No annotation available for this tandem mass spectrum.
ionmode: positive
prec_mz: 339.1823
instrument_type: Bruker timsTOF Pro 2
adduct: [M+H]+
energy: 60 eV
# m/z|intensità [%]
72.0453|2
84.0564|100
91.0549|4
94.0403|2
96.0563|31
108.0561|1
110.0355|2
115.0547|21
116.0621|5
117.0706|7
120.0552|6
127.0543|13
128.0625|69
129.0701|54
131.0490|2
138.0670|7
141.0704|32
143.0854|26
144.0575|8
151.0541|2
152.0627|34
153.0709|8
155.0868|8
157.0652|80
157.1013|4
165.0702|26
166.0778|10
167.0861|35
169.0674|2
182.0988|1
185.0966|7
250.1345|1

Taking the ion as [M+H]+, the neutral mass is 339.1823 - 1.0073 = 338.1750 Da.
Even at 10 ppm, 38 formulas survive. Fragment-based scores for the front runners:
C19H22N4O2 +2.2 ppm, 100%
C12H19FN10O +6.8 ppm, 99%
C14H20F2N8 -8.5 ppm, 94%
C17H21F3N4 +9.4 ppm, 94%
Looks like C19H22N4O2 is the answer: fragments fit, +2.2 ppm, RDBE 11.
Candidate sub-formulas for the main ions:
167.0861 C13H11+, loss of C6H12N4O2
157.0652 C11H9O+, loss of C8H14N4O
129.0701 C10H9+, loss of C9H14N4O2
128.0625 C10H8+, loss of C9H15N4O2
84.0564 C3H6N3+, loss of C16H17NO2
Interpreted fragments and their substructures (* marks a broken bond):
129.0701 *C1(*)CCCc2ccccc21
128.0625 *C1(*)CCCc2ccccc21
84.0564 *Nc1ccn(*)n1
Assigned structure NC(=O)CCn1ccc(NC(=O)C2CC23CCCc2ccccc23)n1; molecular formula C19H22N4O2.
Mirror-image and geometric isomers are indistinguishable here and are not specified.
